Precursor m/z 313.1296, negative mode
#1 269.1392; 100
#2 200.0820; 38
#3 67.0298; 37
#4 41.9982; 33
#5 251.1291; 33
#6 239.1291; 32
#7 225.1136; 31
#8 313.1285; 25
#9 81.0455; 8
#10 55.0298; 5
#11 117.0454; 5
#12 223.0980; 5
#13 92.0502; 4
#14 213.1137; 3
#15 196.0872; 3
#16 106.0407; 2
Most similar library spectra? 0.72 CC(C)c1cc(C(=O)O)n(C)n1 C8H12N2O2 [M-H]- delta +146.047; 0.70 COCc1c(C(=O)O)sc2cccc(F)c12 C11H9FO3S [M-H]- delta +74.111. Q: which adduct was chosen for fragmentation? [M-H]-. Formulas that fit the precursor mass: C16H21ClF2N2 (+2.4 ppm), C12H23FO8 (-2.6 ppm), C16H18N4O3 (-3.2 ppm), C10H23ClN4O5 (+3.8 ppm); 20 CHNOPSFCl formulas within 5 ppm. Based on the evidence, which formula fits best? C16H18N4O3. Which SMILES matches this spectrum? O=C(O)c1ccccc1Nc1cc(C)nc(N2CCOCC2)n1. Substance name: 2-((6-Methyl-2-morpholin-4-ylpyrimidin-4-yl)amino)benzoic acid. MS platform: Orbitrap ID-X, MSn scans merged into one pseudo-MS2. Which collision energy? stepped or merged NCE 20/30/40/60.
